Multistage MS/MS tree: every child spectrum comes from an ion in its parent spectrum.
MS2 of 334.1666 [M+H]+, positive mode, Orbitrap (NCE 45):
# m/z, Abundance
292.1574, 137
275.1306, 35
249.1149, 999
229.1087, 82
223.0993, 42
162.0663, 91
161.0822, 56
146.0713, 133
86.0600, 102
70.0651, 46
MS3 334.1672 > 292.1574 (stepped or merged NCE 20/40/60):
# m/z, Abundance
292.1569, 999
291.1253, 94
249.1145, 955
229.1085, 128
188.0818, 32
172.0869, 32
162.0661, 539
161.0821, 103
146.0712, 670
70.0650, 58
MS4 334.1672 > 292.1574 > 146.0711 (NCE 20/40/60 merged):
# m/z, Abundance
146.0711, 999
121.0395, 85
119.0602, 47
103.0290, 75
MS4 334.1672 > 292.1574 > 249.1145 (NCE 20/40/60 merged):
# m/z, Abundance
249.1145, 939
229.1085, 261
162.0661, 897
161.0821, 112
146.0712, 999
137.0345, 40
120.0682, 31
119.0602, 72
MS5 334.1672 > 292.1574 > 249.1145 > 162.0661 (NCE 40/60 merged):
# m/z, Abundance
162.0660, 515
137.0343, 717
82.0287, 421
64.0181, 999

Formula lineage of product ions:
C16H21FN5O2+ -(C2H2O)-> C14H19FN5O+ -(C6H11FN2O)-> C8H8N3+
C16H21FN5O2+ -(C2H2O)-> C14H19FN5O+ -(C2H5N)-> C12H14FN4O+
What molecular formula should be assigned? C16H20FN5O2. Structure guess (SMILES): n1oc(C(C)(C)F)nc1-c1ccnc(N2CCN(C(C)=O)CC2)c1.
